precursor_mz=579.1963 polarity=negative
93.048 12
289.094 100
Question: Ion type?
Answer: [2M-H]-
Question: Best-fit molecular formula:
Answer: C13H14N4O4
Question: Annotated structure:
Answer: n12ccccc1nn(CC(=O)N1CCC(C(=O)O)C1)c2=O
Question: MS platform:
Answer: Bruker timsTOF Pro 2
Question: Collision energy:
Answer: 40 eV
Question: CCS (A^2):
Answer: 222.1
